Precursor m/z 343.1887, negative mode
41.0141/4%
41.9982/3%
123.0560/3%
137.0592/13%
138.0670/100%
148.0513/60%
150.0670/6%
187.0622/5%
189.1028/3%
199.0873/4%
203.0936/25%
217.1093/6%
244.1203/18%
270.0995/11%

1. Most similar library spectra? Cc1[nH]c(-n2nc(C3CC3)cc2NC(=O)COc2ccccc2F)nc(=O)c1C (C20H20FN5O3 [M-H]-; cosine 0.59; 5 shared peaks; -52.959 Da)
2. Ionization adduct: [M-H]-
3. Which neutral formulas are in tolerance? C17H24N6O2 (-0.3 ppm), C19H27F3O2 (-1.0 ppm), C11H30Cl2N8 (-3.1 ppm), C14H30F2N2O3S (+4.2 ppm), C16H28F4O3 (-4.3 ppm); 16 CHNOPSFCl formulas within 5 ppm
4. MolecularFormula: C17H24N6O2
5. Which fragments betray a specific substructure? 41.9982 = cyanate
6. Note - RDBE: 9
7. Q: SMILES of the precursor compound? Cc1nc(-n2nc(C3CC3)cc2NC(=O)NC(C)(C)C)[nH]c(=O)c1C
8. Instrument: Orbitrap ID-X
9. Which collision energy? NCE 60
